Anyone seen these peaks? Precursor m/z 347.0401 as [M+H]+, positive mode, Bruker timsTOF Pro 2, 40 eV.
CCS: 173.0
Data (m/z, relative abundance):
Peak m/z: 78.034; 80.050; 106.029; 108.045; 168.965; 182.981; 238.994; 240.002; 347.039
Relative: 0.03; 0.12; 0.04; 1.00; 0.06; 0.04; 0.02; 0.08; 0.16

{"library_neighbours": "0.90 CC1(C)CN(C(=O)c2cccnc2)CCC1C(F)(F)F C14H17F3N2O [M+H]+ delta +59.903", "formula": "C16H15BrN2O2", "fragments": "240.002 C10H11BrNO+; 108.045 C6H6NO+; 80.050 C5H6N+", "name": "2-(2-bromophenyl)-4-(pyridine-3-carbonyl)morpholine", "smiles": "Brc1ccccc1C1CN(C(=O)c2cccnc2)CCO1"}
